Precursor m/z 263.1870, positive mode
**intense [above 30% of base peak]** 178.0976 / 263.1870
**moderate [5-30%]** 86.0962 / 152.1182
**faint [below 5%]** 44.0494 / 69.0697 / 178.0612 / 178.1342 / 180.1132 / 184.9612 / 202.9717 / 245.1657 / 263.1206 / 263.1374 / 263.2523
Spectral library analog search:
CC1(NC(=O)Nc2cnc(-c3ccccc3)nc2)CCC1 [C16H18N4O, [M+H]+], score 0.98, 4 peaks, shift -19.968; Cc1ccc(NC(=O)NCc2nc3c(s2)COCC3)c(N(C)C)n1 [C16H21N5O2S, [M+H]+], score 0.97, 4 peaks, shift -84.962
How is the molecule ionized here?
[M+H]+
MolecularFormula:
C14H22N4O
What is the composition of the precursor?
C14H23N4O+
Double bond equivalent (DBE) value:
6
Give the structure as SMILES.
CC1CC(NC(=O)Nc2cnc(C(C)(C)C)nc2)C1
Compound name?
1-(2-tert-butylpyrimidin-5-yl)-3-(3-methylcyclobutyl)urea
Instrument:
Orbitrap ID-X
Energy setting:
20% (normalized)
